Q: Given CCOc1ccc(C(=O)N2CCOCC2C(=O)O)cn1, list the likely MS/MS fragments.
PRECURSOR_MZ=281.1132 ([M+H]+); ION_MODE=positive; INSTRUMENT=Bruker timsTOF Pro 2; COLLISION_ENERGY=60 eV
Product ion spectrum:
M/Z: 149.0353,140.0349,136.0775,130.0503,124.0400,122.0245,106.0664,106.0292,96.0447,94.0295,86.0604,80.0499,79.0549,78.0343,77.0390,70.0294
I(rel): 6,20,5,9,13,100,11,10,4,75,17,8,7,36,10,9
CCS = 165.7
